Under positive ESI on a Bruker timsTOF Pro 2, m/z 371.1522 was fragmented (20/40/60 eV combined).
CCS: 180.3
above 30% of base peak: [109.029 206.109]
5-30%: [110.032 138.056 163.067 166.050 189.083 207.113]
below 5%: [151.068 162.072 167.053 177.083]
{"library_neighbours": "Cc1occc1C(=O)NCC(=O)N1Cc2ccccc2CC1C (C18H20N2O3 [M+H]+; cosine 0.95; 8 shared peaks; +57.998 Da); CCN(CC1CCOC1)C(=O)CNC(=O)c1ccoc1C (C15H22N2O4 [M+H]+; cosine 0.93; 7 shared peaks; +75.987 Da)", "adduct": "[M+H]+", "formula": "C19H19FN4O3", "fragments": "206.109 C11H13FN3+, 189.083 C11H10FN2+, 166.050 C8H8NO3+, 163.067 C9H8FN2+, 162.072 C10H9FN+, 151.068 C8H8FN2+, 138.056 C7H8NO2+, 109.029 C6H5O2+", "smiles": "Cc1occc1C(=O)NCC(=O)N1CCN(c2cccc(F)c2C#N)CC1"}
